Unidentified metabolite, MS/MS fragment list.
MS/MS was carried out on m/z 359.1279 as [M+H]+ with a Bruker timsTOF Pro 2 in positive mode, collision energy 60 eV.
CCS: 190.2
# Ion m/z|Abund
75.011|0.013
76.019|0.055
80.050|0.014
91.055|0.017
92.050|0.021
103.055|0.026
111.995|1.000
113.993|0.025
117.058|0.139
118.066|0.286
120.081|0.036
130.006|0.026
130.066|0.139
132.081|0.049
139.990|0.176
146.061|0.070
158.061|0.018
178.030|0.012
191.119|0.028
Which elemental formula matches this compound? C18H19ClN4O2
What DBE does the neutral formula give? 11
Substructure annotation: amide, lactam, pyridine, aryl chloride
Substance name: 5-chloro-N-{[(2R,3S)-1-ethyl-5-oxo-2-(pyridin-3-yl)pyrrolidin-3-yl]methyl}pyridine-2-carboxamide
SMILES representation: CCN1C(=O)CC(CNC(=O)c2ccc(Cl)cn2)C1c1cccnc1
